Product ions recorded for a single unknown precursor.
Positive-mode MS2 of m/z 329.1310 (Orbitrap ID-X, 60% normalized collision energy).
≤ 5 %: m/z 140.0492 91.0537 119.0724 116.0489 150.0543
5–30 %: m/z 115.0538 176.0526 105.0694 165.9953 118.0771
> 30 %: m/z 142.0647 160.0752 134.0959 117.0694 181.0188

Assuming [M+H]+, what neutral mass results? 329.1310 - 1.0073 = 328.1237 Da.
Exam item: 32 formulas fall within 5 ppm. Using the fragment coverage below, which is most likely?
C10H16N8O5 -2.0 ppm, 96%
C18H20N2O2S -2.5 ppm, 100%
C18H17FN2O3 +4.3 ppm, 92%
Formula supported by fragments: C18H20N2O2S, -2.5 ppm, RDBE 10.
The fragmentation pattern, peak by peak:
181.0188 C8H7NO2S+, loss of C10H14N
176.0526 C10H10NS+, loss of C8H11NO2
134.0959 C9H12N+, loss of C9H9NO2S
119.0724 C8H9N+, loss of C10H12NO2S
118.0771 C9H10+, loss of C9H11N2O2S
117.0694 C9H9+, loss of C9H12N2O2S
115.0538 C9H7+, loss of C9H14N2O2S
105.0694 C8H9+, loss of C10H12N2O2S
91.0537 C7H7+, loss of C11H14N2O2S; benzyl/tropylium
Substructure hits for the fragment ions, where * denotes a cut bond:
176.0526 *C(=S)N1CCc2ccccc2C1
134.0959 *N1CCc2ccccc2C1
118.0771 *CCc1ccccc1C*
117.0694 *CCc1ccccc1C*
Pretty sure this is COc1ccc(OC)c(NC(=S)N2CCc3ccccc3C2)c1 - formula checks out as C18H20N2O2S.
